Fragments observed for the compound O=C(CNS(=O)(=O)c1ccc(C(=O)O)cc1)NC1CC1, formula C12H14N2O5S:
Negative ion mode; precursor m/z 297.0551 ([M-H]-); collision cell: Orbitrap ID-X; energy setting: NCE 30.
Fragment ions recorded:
**DOMINANT (30-100%)** 141.0010 [C6H5O2S-]; 156.0119 [C6H6NO2S-]; 253.0647 [C11H13N2O3S-]
**INTERMEDIATE (5-30%)** 111.0559 [C5H7N2O-]
**MINOR (0-5%)** 63.9620 [O2S-]; 197.0146 [C8H7NO3S-]
